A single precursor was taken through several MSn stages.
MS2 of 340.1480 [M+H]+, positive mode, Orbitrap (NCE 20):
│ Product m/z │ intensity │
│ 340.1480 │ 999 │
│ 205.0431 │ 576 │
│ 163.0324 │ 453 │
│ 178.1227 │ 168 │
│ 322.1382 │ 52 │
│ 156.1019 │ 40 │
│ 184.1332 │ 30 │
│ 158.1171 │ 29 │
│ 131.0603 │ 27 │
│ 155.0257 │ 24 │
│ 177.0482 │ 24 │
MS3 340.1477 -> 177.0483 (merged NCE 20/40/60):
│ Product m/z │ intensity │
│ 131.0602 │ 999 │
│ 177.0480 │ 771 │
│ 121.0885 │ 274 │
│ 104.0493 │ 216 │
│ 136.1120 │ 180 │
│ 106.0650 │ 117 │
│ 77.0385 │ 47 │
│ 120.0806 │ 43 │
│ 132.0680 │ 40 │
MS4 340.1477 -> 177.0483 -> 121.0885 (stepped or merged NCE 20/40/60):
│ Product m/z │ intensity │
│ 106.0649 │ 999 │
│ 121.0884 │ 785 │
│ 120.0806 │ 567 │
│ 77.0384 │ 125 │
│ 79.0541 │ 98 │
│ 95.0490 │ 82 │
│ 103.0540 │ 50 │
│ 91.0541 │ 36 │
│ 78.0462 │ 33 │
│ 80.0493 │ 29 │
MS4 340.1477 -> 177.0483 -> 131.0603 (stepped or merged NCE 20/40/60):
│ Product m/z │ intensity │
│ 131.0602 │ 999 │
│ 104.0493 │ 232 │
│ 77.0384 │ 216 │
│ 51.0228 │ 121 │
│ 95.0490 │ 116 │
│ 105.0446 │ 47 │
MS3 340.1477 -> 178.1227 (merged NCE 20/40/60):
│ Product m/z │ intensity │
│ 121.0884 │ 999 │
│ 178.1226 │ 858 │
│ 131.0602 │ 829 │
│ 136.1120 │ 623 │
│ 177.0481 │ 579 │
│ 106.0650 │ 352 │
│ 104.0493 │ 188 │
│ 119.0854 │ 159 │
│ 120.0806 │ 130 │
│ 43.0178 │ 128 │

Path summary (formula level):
C19H22N3OS+ -(C10H13NO)-> C9H9N2S+ -(CH2S)-> C8H7N2+
C19H22N3OS+ -(C8H6N2S)-> C11H16NO+
1. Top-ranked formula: C19H21N3OS
2. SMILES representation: c12ccccc1[nH]c(CSCC(=O)Nc1c(C)cc(C)cc1C)n2
3. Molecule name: 2-[(1H-benzimidazol-2-ylmethyl)sulfanyl]-N-mesitylacetamide
